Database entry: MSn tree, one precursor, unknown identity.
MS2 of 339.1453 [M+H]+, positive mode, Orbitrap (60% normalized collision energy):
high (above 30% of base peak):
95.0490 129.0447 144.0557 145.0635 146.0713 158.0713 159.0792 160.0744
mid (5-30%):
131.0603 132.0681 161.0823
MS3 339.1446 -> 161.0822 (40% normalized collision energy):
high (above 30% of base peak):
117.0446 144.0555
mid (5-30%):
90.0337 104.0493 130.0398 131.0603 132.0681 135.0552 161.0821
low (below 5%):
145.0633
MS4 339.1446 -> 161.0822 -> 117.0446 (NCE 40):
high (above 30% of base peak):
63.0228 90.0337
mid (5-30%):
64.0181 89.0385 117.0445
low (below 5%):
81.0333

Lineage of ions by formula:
C18H19N4O3+ -(C10H10O3)-> C8H9N4+ -(CH4N2)-> C7H5N2+
1. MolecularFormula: C18H18N4O3
2. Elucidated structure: CCOc1ccccc1OCC(=O)NN=C1N=C(N)c2ccccc21
